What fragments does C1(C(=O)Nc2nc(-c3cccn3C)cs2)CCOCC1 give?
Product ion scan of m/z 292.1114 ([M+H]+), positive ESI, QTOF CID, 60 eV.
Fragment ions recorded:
mass/charge: 82.065,94.065,97.011,105.058,112.022,123.014,126.038,136.022,138.038,153.048,165.035,180.060
intensity: 17,100,25,29,15,16,26,13,42,29,13,23
assignment: C5H8N+,C6H8N+,-,-,-,-,-,-,-,C7H9N2S+,-,C8H10N3S+
CCS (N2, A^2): 168.5
